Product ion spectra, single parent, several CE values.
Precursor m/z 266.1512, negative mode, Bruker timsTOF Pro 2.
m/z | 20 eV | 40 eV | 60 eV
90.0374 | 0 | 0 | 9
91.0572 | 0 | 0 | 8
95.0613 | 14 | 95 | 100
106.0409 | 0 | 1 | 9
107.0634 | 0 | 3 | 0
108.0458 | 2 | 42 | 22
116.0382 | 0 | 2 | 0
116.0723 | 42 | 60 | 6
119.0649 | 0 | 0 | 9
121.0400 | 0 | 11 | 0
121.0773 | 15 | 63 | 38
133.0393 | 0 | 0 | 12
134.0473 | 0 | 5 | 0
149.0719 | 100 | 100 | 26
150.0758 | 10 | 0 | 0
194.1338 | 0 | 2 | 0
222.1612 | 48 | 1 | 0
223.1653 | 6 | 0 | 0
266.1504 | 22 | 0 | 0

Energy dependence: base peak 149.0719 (C8H9N2O-) at low CE -> 95.0613 (C5H7N2-) at high CE.
1. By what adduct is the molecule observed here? [M-H]-
2. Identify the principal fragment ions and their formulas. 222.1612 C12H20N3O-; 149.0719 C8H9N2O-; 133.0393 C7H5N2O-; 121.0773 C7H9N2-; 116.0723 C5H10NO2-; 108.0458 C6H6NO-; 95.0613 C5H7N2-
3. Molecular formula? C13H21N3O3
4. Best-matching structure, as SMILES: CCCN(CC(=O)O)C(=O)C(C)n1nc(C)cc1C
